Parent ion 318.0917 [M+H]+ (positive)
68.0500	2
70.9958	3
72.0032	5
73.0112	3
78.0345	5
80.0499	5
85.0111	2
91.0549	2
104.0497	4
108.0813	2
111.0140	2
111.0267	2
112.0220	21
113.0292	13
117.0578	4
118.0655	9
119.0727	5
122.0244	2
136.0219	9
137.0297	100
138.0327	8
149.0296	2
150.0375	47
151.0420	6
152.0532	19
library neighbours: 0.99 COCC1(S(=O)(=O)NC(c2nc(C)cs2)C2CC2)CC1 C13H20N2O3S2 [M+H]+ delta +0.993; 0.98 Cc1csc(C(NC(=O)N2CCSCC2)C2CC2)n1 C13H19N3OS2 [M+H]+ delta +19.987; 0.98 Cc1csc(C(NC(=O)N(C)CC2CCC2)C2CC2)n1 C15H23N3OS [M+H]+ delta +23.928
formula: C15H15N3O3S
fragments: 152.0532 C8H10NS+; 150.0375 C8H8NS+; 137.0297 C7H7NS+; 113.0292 C5H7NS+; 112.0220 C5H6NS+
smiles: Cc1csc(C(NC(=O)c2cccc(C(=O)O)n2)C2CC2)n1
name: 6-{[cyclopropyl(4-methyl-1,3-thiazol-2-yl)methyl]carbamoyl}pyridine-2-carboxylic acid
instrument: Bruker timsTOF Pro 2
collision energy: 60 eV
ccs: 173.4
